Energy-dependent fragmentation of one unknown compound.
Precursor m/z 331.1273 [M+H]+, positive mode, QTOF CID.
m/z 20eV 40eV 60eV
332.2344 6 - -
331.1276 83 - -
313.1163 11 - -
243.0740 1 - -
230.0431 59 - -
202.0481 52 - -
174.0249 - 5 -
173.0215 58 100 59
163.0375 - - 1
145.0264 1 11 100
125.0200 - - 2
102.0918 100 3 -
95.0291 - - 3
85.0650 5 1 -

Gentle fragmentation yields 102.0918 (C5H12NO+) as the main ion, while stronger fragmentation makes 145.0264 (C7H4F3+) the main ion.
FRAGMENTS: 313.1163 C15H16F3N2O2+; 230.0431 C10H7F3NO2+; 202.0481 C9H7F3NO+; 173.0215 C8H4F3O+; 145.0264 C7H4F3+; 102.0918 C5H12NO+
FORMULA: C15H17F3N2O3
SMILES: O=C(CNC(=O)c1ccc(C(F)(F)F)cc1)NCC1CCOC1
